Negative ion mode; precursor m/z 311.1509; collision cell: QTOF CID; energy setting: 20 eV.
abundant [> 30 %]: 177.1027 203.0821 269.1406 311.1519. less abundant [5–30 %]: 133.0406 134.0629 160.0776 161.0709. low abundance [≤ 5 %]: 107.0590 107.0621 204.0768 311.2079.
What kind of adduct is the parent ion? [M-H]-. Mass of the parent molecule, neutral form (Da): 312.1586. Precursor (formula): C17H19N4O2-. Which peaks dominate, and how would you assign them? 269.1406 C15H17N4O-, 203.0821 C11H11N2O2-, 177.1027 C10H13N2O-, 160.0776 C10H10NO-, 133.0406 C7H5N2O-. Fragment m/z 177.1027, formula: C10H13N2O-. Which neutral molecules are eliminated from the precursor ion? C2H2O (ketene) to 269.1406. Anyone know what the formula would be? C17H20N4O2. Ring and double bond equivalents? 10. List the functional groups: amide; urea; benzene ring; pyridine. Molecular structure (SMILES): CC(=O)Nc1cccc(C(C)NC(=O)NCc2cccnc2)c1.
